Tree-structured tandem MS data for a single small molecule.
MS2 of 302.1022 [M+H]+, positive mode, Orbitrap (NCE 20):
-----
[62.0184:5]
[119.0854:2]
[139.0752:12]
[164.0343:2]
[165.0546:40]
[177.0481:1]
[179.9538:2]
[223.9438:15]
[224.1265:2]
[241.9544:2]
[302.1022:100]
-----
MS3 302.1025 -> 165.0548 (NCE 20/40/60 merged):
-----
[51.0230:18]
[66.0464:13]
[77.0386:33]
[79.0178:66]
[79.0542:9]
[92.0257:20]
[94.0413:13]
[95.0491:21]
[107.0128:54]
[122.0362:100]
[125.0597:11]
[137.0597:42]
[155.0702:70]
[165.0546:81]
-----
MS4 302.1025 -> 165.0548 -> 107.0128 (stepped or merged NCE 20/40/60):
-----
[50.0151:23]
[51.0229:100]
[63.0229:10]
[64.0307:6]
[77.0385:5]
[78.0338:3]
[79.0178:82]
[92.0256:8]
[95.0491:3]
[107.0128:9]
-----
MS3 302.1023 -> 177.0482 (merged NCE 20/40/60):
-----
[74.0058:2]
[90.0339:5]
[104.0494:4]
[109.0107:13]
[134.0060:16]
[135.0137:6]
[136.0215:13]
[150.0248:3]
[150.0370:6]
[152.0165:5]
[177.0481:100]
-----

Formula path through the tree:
C16H16NO5+ -(C7H7NO2)-> C9H9O3+ -(C3H6O)-> C6H3O2+
{"formula": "C16H15NO5", "smiles": "O=C(Nc1ccc2c(c1)OCO2)c1cc(OC)cc(OC)c1"}
